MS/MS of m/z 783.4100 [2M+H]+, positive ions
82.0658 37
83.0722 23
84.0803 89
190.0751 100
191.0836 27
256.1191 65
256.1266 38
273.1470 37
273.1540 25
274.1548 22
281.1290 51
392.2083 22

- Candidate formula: C22H25N5O2
- Tentative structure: Cc1c(C(=O)Nc2ccc(OCc3ccccc3)cc2)nnn1C1CCNCC1
- Which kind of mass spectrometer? Bruker timsTOF Pro 2
- Collision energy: 60 eV
- CCS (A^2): 290.1
